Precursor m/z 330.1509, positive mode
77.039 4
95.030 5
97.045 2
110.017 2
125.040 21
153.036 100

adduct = [M+H]+
candidate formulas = C19H20FNO3 (+2.7 ppm), C14H21ClFN5O (+5.3 ppm), C13H25ClFNO5 (+9.4 ppm); 44 CHNOPSFCl formulas within 10 ppm
formula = C19H20FNO3
fragments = 153.036 C8H6FO2+; 125.040 C7H6FO+; 95.030 C6H4F+
name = 1-(4-fluoro-3-methoxybenzoyl)-4-phenoxypiperidine
smiles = COc1cc(C(=O)N2CCC(Oc3ccccc3)CC2)ccc1F
instrument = Bruker timsTOF Pro 2
collision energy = 40 eV
ccs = 181.1
